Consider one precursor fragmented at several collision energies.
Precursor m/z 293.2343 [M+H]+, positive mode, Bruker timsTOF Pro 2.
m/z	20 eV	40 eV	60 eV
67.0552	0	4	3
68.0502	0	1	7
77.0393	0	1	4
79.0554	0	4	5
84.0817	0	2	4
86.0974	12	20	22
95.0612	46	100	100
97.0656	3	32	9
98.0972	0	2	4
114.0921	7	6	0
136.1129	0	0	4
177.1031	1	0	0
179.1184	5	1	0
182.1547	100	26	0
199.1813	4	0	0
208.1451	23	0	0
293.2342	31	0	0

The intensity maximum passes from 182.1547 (C11H20NO+) at low energy to 95.0612 (C5H7N2+) at high energy.
{"fragments": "208.1451 C11H18N3O+; 182.1547 C11H20NO+; 97.0656 C6H9O+; 95.0612 C5H7N2+; 86.0974 C5H12N+", "formula": "C16H28N4O", "smiles": "Cc1n[nH]cc1CNCC1(N2CCCCC2)CCOCC1"}
